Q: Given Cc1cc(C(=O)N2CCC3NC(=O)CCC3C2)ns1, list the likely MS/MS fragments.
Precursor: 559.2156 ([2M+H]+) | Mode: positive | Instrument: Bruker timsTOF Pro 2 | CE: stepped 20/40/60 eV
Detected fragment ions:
(280.111) 1.00,
(126.001) 0.20,
(112.077) 0.05,
(138.091) 0.05,
(137.107) 0.03,
(221.074) 0.03,
(155.027) 0.03,
(96.081) 0.03,
(120.078) 0.02
Collision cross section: 224.8
